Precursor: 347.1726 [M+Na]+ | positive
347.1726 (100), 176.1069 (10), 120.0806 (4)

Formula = C20H24N2O2
Groups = amide; benzene ring
Smiles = CCC(=O)N(CCN(C(=O)CC)c1ccccc1)c1ccccc1
Instrument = Orbitrap ID-X, MSn scans merged into one pseudo-MS2
Collision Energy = stepped or merged NCE 20/40/45/60
